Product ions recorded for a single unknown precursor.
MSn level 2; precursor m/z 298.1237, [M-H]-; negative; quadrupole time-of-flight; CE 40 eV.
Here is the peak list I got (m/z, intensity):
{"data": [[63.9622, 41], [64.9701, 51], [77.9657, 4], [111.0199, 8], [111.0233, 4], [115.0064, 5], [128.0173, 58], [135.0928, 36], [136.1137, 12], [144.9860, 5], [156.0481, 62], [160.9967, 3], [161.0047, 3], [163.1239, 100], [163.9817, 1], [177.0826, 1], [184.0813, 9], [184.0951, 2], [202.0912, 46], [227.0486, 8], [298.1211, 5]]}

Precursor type [M-H]-; M(neutral) = 298.1237 + 1.0073 = 299.1310 Da.
Formula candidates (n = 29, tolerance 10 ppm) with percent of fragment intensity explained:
C10H22FN3O4S -1.8 ppm, 64%
C13H21N3O3S +2.1 ppm, 98%
C8H16F3N7O2 -2.6 ppm, 49%
C11H26NO4PS -3.5 ppm, 64%
C9H20F2N5O2P -4.3 ppm, 64%
C13H21N3O3S accounts for the largest share of fragment intensity and is selected (+2.1 ppm, RDBE 5).
Annotated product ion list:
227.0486 C9H11N2O3S-, loss of C4H9N
202.0912 C9H16NO2S-, loss of C4H4N2O
184.0813 C9H14NOS-, loss of C4H6N2O2
156.0481 C7H10NOS-, loss of C6H10N2O2
136.1137 C9H14N-, loss of C4H6N2O3S
128.0173 C5H6NOS-, loss of C8H14N2O2
77.9657 NO2S-, loss of C13H20N2O
64.9701 HO2S-, loss of C13H19N3O
63.9622 O2S-, loss of C13H20N3O
Proposed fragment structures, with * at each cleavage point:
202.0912 *S(=O)(=O)NC(C1CCC1)C1CCC1
136.1137 *NC(C1CCC1)C1CCC1
77.9657 *NS(*)(=O)=O
Final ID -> o1nc(N)c(S(=O)(=O)NC(C2CCC2)C2CCC2)c1C | C13H21N3O3S
